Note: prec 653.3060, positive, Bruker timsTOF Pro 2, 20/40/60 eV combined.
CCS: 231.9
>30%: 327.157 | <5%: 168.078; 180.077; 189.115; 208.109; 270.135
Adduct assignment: [2M+H]+. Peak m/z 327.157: C16H19N6O2+. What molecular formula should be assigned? C16H18N6O2. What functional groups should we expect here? nitrile; pyridine; pyrrolidine; pyrimidine. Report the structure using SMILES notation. Cn1c(N2CCC(Nc3ccc(C#N)nc3)C2)cc(=O)n(C)c1=O.
